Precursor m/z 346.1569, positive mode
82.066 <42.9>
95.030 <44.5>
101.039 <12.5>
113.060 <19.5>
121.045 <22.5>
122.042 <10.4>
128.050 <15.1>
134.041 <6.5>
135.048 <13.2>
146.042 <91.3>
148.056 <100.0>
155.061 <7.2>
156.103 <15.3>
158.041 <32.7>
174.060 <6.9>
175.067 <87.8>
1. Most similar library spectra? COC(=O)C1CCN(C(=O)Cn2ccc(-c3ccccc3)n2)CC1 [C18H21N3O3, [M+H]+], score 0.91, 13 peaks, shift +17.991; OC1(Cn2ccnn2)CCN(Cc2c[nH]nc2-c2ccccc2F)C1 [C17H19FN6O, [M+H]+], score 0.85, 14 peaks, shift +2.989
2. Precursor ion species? [M+H]+
3. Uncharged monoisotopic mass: 345.1489
4. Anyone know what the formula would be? C18H20FN3O3
5. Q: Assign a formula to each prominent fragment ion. 175.067 C10H8FN2+, 158.041 C10H5FN+, 146.042 C9H5FN+, 95.030 C6H4F+, 82.066 C5H8N+
6. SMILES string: COC(=O)C1CCN(C(=O)Cn2ccc(-c3ccc(F)cc3)n2)CC1
7. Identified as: methyl 1-{2-[3-(4-fluorophenyl)-1H-pyrazol-1-yl]acetyl}piperidine-4-carboxylate
8. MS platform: Bruker timsTOF Pro 2
9. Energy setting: 60 eV
10. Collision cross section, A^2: 181.5
